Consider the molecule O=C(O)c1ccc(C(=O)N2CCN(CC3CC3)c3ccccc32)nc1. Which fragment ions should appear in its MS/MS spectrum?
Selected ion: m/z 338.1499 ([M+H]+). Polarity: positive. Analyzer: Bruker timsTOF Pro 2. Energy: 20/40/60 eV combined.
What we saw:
large [>30%] at m/z 133.076, 134.084, 147.092, 188.131, 284.103, 338.150.
medium [5-30%] at m/z 122.024, 132.069, 146.084, 159.092, 160.100, 173.108, 187.124, 283.096, 296.103, 320.140.
CCS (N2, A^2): 182.3
